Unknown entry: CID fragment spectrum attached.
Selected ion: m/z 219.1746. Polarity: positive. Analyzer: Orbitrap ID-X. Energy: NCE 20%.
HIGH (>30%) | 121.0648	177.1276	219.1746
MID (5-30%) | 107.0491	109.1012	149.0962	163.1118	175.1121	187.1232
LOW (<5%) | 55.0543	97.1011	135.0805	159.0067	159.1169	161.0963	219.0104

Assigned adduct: [M+H]+. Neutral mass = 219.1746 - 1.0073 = 218.1673 Da.
The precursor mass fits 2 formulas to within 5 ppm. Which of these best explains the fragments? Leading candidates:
C15H22O +1.2 ppm, 95%
C12H23FO2 -4.1 ppm, 3%
Most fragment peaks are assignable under C15H22O, so it is kept (+1.2 ppm, RDBE 5).
Consistent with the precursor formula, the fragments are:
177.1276 C12H17O+, loss of C3H6
175.1121 C12H15O+, loss of C3H8
163.1118 C11H15O+, loss of C4H8
159.1169 C12H15+, loss of C3H8O
149.0962 C10H13O+, loss of C5H10
121.0648 C8H9O+, loss of C7H14
109.1012 C8H13+, loss of C7H10O
107.0491 C7H7O+, loss of C8H16
97.1011 C7H13+, loss of C8H10O
Fragmentation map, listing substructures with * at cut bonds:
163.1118 *CC1=CC(=O)C2C(C1(*)C)C2(C)C
Here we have Aristolone, C15H22O, whose SMILES is CC1CCCC2=CC(=O)C3C(C3(C)C)C21C.
Identify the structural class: Lipids and lipid-like molecules > Prenol lipids > Sesquiterpenoids
